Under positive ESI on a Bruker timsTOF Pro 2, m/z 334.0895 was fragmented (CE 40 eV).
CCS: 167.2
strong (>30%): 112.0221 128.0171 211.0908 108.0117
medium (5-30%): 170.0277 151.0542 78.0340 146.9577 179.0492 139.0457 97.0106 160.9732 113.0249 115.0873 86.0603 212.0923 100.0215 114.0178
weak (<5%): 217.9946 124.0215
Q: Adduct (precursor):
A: [M+H]+
Q: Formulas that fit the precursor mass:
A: C10H19ClF2N3O3P (+0.5 ppm), C12H19N3O4S2 (+1.6 ppm), C10H21FNO6PS (+3.3 ppm), C15H10F3N5O (-4.6 ppm); 76 CHNOPSFCl formulas within 10 ppm
Q: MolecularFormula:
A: C12H19N3O4S2
Q: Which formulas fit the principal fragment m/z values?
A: 179.0492 C5H11N2O3S+; 160.9732 C5H5O2S2+; 146.9577 C4H3O2S2+; 115.0873 C5H11N2O+; 112.0221 C5H6NS+; 108.0117 C2H6NO2S+; 97.0106 C5H5S+; 86.0603 C4H8NO+
Q: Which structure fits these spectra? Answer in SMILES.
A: c1(CNC(C)=O)ccc(S(=O)(=O)N(C)CC(=O)N(C)C)s1
